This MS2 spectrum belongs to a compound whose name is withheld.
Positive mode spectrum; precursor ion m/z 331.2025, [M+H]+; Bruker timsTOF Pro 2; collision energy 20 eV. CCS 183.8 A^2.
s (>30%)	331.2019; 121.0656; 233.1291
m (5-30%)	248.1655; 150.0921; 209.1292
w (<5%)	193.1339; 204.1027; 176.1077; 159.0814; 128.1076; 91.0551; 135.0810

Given [M+H]+, one obtains M = 331.2025 - 1.0073 = 330.1952 Da.
Formula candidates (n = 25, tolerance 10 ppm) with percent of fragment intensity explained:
C12H26N8OS +0.6 ppm, 99%
C17H31O4P -2.3 ppm, 77%
C19H26N2O3 +2.7 ppm, 100%
C14H27ClN6O +5.3 ppm, 97%
C12H23FN8O2 +7.3 ppm, 97%
Chosen: C19H26N2O3. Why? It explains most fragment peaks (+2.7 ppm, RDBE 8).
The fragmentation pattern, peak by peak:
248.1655 C15H22NO2+, loss of C4H5NO
233.1291 C13H17N2O2+, loss of C6H10O
209.1292 C11H17N2O2+, loss of C8H10O
204.1027 C12H14NO2+, loss of C7H13NO
193.1339 C11H17N2O+, loss of C8H10O2
176.1077 C11H14NO+, loss of C8H13NO2
150.0921 C9H12NO+, loss of C10H15NO2
121.0656 C8H9O+, loss of C11H18N2O2
Final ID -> c1(CN(CC(=O)NCC#C)C2CCC(O)CC2)cccc(OC)c1 | C19H26N2O3
